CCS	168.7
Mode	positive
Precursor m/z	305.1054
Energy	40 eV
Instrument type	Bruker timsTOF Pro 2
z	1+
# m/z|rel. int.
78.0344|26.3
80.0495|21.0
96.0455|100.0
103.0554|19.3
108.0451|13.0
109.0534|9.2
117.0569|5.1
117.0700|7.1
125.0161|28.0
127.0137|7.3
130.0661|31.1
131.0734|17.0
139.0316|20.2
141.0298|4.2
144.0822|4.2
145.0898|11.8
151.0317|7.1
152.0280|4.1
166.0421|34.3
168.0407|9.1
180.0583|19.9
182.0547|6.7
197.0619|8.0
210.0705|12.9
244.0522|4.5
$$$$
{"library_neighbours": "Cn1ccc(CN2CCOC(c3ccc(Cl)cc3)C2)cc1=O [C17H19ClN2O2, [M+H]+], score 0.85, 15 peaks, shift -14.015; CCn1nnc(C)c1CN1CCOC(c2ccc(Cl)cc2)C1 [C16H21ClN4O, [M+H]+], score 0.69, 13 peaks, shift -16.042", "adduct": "[M+H]+", "formula": "C16H17ClN2O2", "diagnostic_ions": "125.0161 = chlorobenzyl", "smiles": "O=c1cc(CN2CCOC(c3ccc(Cl)cc3)C2)cc[nH]1", "name": "4-{[(2R)-2-(4-chlorophenyl)morpholin-4-yl]methyl}-1,2-dihydropyridin-2-one"}
